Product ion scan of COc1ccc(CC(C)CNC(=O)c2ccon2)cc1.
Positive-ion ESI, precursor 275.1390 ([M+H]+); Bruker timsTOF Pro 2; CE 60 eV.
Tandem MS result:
[
77.039; 0.49 = C6H5+
78.047; 0.49 = C6H6+
91.055; 0.55 = C7H7+
93.070; 0.02 = C7H9+
94.042; 0.02 = C6H6O+
96.009; 0.28 = C4H2NO2+
103.055; 0.02 = C8H7+
105.071; 0.02 = C8H9+
106.042; 0.11 = C7H6O+
121.065; 1.00 = C8H9O+
]
